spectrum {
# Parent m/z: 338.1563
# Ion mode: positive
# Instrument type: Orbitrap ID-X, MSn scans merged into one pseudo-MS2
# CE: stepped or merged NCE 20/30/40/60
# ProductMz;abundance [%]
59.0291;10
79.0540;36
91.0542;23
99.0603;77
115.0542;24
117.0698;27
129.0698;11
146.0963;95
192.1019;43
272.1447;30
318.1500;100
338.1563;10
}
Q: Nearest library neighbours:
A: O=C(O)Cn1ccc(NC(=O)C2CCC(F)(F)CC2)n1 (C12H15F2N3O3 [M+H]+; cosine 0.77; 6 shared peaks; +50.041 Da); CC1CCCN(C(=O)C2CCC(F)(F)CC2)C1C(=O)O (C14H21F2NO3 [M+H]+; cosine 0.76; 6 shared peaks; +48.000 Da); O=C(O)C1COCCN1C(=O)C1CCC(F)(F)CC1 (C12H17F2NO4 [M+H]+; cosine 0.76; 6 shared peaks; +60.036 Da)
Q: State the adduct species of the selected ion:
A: [M+H]+
Q: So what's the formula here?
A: C18H21F2NO3
Q: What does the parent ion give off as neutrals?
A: FH (hydrogen fluoride) to 318.1500
Q: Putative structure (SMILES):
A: O=C(C1CCC(F)(F)CC1)N1CCC(C(=O)O)(c2ccccc2)C1
Q: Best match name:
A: 1-(4,4-difluorocyclohexanecarbonyl)-3-phenylpyrrolidine-3-carboxylic acid
